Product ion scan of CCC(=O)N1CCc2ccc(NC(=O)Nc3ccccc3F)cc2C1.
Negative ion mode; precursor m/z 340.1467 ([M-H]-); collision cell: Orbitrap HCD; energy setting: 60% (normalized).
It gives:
[90.034, 51] C6H4N-
[110.040, 1000] C6H5FN-
[118.066, 76] C8H8N-
[147.092, 21] C9H11N2-
[203.118, 182] C12H15N2O-
